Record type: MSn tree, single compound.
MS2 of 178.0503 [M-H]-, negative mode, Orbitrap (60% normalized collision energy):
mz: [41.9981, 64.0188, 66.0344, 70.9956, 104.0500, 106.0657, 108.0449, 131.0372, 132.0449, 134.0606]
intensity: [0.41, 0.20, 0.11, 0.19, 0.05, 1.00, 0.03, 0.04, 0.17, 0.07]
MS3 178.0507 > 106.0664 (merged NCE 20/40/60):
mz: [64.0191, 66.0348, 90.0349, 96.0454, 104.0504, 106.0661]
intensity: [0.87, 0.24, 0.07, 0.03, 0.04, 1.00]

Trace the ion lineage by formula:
C9H8NO3- -(C2O3)-> C7H8N-
Q: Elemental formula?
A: C9H9NO3
Q: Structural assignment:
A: C1CC1c1cc(C(=O)O)cc(=O)[nH]1
Q: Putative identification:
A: 6-cyclopropyl-2-oxo-1,2-dihydropyridine-4-carboxylic acid
